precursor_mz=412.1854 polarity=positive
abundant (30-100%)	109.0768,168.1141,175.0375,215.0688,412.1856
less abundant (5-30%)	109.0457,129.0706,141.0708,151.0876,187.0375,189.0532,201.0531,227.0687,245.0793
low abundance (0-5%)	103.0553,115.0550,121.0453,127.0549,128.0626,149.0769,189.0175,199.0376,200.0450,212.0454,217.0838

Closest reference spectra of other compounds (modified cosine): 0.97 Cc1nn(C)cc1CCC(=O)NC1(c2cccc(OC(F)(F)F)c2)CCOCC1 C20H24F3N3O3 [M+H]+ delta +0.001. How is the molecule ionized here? [M+H]+. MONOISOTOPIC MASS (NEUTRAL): 411.1770. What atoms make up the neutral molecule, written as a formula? C20H24F3N3O3. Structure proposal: Cc1c(CCC(=O)NC2(c3cccc(OC(F)(F)F)c3)CCOCC2)cnn1C. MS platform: Bruker timsTOF Pro 2. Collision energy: stepped 20/40/60 eV. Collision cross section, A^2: 187.2.
